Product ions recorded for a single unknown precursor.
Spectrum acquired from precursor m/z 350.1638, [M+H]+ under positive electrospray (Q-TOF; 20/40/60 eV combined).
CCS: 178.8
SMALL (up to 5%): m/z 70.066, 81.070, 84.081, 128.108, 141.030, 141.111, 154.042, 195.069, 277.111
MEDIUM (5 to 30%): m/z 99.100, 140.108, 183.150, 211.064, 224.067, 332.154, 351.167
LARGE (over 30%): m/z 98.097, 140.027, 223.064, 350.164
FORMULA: C18H24ClN3O2
SMILES: C1(=O)C(NC2CCN(C(C)=O)CC2C)CCN1c1ccccc1Cl
